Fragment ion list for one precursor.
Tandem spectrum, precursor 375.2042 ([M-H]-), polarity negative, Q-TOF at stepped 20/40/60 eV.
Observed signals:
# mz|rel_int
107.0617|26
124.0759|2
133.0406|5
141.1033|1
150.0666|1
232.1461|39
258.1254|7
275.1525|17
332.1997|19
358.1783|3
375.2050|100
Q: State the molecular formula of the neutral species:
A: C19H28N4O4
Q: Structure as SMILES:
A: CC1C(C(=O)Nc2cccc(NC(N)=O)c2)CCCN1C(=O)OC(C)(C)C
